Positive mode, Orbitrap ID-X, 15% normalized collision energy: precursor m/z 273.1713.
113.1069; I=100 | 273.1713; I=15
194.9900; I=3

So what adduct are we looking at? [M+H]+. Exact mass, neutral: 272.1637. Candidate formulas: C15H20N4O (+1.1 ppm), C15H28S2 (+2.9 ppm), C12H21FN4O2 (-3.1 ppm), C13H25N2O2P (-4.9 ppm); 5 CHNOPSFCl formulas within 5 ppm. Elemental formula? C15H20N4O. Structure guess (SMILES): CC1CN(Cc2nc(Cc3ccccc3)no2)CCN1.
